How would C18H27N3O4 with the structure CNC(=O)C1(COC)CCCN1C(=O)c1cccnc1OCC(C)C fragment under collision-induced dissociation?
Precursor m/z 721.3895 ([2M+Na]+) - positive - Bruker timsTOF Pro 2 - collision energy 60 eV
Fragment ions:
#m/z	intensité (%)
372.190	100
316.128	16
195.110	9
